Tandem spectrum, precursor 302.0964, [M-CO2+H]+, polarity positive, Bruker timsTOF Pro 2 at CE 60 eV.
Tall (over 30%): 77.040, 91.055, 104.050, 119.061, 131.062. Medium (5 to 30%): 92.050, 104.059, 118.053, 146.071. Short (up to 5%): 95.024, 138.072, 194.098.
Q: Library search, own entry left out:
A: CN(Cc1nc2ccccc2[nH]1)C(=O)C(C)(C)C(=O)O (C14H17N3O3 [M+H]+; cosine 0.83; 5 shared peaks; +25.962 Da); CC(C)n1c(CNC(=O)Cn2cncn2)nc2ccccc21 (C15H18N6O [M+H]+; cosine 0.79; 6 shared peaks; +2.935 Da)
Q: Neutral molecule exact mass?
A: 345.0783
Q: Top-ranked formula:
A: C16H15N3O4S
Q: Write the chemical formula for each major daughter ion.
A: 146.071 C8H8N3+, 131.062 C8H7N2+, 119.061 C7H7N2+, 118.053 C7H6N2+, 91.055 C7H7+, 77.040 C6H5+
Q: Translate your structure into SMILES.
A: Cc1ccc(S(=O)(=O)NCc2nc3cc(C(=O)O)ccc3[nH]2)cc1
